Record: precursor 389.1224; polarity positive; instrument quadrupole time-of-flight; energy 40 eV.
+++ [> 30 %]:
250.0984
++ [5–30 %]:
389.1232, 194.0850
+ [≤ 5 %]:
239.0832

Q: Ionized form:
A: [M+H]+
Q: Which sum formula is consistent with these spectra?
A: C19H15F3N4O2
Q: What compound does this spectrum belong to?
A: 1-[4-(1H-1,3-benzodiazol-1-yl)benzoyl]-3-(2,2,2-trifluoroethyl)imidazolidin-4-one
Q: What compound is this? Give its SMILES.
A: O=C1CN(C(=O)c2ccc(-n3cnc4ccccc43)cc2)CN1CC(F)(F)F
